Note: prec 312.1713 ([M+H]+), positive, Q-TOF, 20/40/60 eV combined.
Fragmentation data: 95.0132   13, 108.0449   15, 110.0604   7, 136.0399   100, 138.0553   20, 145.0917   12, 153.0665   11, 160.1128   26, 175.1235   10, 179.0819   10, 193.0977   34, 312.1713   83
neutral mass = 311.1634
fragments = 193.0977 C10H13N2O2+; 160.1128 C11H14N+; 138.0553 C7H8NO2+; 136.0399 C7H6NO2+; 108.0449 C6H6NO+
formula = C18H21N3O2
smiles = CC1CN(C)c2ccccc2CN1C(=O)c1ccc(=O)n(C)c1
